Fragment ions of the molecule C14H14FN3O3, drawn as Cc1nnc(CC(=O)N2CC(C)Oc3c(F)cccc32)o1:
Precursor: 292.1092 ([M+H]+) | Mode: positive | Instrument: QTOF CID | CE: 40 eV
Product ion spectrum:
97.0404(15%)
124.0200(11%) C6H3FNO+
125.0344(28%) C5H5N2O2+
138.0356(41%) C7H5FNO+
154.0305(10%) C7H5FNO2+
166.0668(44%) C9H9FNO+
168.0825(43%) C9H11FNO+
194.0616(100%) C10H9FNO2+
